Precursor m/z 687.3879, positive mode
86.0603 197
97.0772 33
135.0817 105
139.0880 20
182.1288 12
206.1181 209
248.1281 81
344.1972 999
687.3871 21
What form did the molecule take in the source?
[2M+H]+
What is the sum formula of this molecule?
C19H25N3O3
Proposed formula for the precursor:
C38H51N6O6+
For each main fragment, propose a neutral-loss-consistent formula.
344.1972 C19H26N3O3+; 206.1181 C12H16NO2+; 86.0603 C4H8NO+
Annotated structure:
COc1ccc(CC(=O)N2CCOCC2c2c(C)n[nH]c2C)c(C)c1
Compound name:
1-[3-(3,5-dimethyl-1H-pyrazol-4-yl)morpholin-4-yl]-2-(4-methoxy-2-methylphenyl)ethan-1-one
Which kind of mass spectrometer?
Bruker timsTOF Pro 2
CE:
stepped 20/40/60 eV
Collision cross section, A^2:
252.2
